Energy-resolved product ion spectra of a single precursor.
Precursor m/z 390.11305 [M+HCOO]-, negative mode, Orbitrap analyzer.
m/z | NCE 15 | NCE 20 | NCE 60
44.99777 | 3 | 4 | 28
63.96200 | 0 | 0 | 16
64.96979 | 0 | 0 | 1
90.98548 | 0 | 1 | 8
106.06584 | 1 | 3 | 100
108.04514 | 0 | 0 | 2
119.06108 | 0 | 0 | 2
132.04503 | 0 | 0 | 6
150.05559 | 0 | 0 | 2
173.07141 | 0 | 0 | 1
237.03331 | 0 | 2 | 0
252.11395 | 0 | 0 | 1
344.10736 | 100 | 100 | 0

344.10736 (C17H18N3O3S-) is most intense at low collision energy but is overtaken by 106.06584 (C7H8N-) at high collision energy.
1. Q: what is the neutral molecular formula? C17H19N3O3S
2. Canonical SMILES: O=S1(=O)CCCN1c1cccc(NC(=O)Cc2ccc(C)nc2)c1
